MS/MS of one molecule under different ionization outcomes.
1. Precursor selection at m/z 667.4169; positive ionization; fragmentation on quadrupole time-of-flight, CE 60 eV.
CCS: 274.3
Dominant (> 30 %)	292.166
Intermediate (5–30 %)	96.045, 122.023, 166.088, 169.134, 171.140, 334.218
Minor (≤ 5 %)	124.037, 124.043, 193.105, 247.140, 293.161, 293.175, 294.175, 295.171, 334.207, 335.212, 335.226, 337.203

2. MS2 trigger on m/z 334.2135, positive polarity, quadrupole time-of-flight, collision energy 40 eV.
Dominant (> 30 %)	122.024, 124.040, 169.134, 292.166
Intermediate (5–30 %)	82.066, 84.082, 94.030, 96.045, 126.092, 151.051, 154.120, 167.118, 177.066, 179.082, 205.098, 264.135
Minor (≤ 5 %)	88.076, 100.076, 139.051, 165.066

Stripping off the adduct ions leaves 333.2048 from 667.4169 as [2M+H]+; 333.2062 from 334.2135 as [M+H]+.
- Give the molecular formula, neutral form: C18H27N3O3
- Formula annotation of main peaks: from the [M+H]+ precursor, 292.166 C15H22N3O3+; 169.134 C9H17N2O+; 126.092 C7H12NO+; 124.040 C6H6NO2+; 122.024 C6H4NO2+
- Inferred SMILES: c1(C(=O)N2CCC(N3CCOCC3)C2C)cncc(OC(C)C)c1
